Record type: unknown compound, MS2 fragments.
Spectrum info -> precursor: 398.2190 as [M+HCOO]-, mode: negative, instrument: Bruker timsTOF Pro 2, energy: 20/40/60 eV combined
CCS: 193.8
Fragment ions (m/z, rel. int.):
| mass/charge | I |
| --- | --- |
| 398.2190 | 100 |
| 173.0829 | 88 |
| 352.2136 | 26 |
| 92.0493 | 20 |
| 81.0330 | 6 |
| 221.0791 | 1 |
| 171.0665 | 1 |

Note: [M+HCOO]- assumed; M = 398.2190 - 44.9982 = 353.2208 Da.
Accurate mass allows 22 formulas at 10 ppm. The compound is C20H27N5O (-2.2 ppm, 10 rings plus double bonds).
Sub-formulas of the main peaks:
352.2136 C20H26N5O-, loss of formic acid from the adduct (CH2O2)
173.0829 C9H9N4-, loss of C12H19NO3
We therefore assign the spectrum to CC1(C)C2CCC1(C)C(NC(=O)NCc1nncn1-c1ccccc1)C2, a compound of formula C20H27N5O.
